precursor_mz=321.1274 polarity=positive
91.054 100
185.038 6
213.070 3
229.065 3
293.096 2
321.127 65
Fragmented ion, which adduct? [M+H]+. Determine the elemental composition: C16H20N2O3S. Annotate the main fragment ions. 91.054 C7H7+. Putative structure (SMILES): CCOC(=O)c1sc(NCCOCc2ccccc2)nc1C. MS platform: Orbitrap ID-X. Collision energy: NCE 20%.
